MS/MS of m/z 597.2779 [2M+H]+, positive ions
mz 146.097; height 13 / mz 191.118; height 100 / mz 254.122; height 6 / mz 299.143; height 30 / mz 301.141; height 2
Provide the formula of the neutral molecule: C14H22N2O3S
Major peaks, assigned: 254.122 C13H20NO2S+, 191.118 C11H15N2O+, 146.097 C10H12N+
Report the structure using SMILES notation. CCC(Nc1ccc(CS(=O)(=O)C(C)C)cc1)C(N)=O
Instrument: Bruker timsTOF Pro 2
CE: 20/40/60 eV combined
CCS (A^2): 227.7
